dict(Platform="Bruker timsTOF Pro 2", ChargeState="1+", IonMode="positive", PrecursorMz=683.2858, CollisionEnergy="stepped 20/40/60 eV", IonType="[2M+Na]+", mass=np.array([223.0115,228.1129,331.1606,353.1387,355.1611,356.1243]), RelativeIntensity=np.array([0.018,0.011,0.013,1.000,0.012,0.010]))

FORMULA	C20H18N4O
SMILES	CN1CCN(C(=O)c2cnc(-c3ccccc3)nc2)c2ccccc21
